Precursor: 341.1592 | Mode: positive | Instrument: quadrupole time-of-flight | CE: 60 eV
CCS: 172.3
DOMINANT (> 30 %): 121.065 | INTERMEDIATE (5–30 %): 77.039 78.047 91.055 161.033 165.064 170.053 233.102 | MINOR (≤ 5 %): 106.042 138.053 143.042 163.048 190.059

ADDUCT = [M+H]+
FORMULA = C16H19F3N4O
SMILES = c1(OC)ccc(CN(C)c2nc(N(C)C)cc(C(F)(F)F)n2)cc1
NAME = N2-[(4-methoxyphenyl)methyl]-N2,N4,N4-trimethyl-6-(trifluoromethyl)pyrimidine-2,4-diamine
